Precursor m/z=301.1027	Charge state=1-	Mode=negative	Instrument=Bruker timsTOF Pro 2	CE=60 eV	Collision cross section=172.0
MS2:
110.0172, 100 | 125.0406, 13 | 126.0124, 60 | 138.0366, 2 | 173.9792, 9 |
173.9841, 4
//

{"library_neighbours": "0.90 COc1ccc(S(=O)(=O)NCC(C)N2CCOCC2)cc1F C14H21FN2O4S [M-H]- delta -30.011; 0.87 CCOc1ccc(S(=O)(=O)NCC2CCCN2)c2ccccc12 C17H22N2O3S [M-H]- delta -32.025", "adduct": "[M-H]-", "candidate_formulas": "C13H19FN2O3S (-0.2 ppm), C16H18N2O2S (+3.6 ppm), C12H24ClFO3S (-6.3 ppm), C13H14N6O3 (-9.1 ppm), C13H19F5S (-9.2 ppm); 50 CHNOPSFCl formulas within 10 ppm", "formula": "C13H19FN2O3S", "fragments": "173.9792 C6H3FO3S-, 125.0406 C7H6FO-, 110.0172 C6H3FO-", "smiles": "COc1ccc(S(=O)(=O)NCC2CCCCN2)cc1F"}
